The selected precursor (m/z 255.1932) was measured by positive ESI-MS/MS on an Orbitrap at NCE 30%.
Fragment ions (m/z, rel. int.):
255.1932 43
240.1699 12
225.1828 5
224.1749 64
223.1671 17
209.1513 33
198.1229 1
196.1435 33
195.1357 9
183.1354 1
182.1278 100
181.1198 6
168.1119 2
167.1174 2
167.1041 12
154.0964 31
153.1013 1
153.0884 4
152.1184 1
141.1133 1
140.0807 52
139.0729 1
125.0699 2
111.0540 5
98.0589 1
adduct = [M+H]+
neutral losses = CH4O (methanol) to 223.1671
formula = C11H22N6O
smiles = CCCNc1nc(NCCC)nc(N(C)OC)n1
